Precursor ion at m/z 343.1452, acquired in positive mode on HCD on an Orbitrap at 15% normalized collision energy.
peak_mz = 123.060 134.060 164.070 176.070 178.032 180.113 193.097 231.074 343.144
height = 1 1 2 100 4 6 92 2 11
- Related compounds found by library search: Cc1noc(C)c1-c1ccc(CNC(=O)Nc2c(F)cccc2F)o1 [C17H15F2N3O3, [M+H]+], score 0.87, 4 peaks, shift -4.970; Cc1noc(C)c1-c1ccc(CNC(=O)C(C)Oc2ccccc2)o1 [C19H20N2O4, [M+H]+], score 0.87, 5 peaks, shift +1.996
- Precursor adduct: [M+H]+
- Formula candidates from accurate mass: C19H19FN2O3 (-0.1 ppm), C20H23O3P (-1.6 ppm), C11H26N4O4S2 (-4.7 ppm); 35 CHNOPSFCl formulas within 5 ppm
- So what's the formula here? C19H19FN2O3
- Which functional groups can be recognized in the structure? amide; benzene ring; furan; aryl fluoride
- Structural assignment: Cc1noc(C)c1-c1ccc(CNC(=O)CCc2ccccc2F)o1
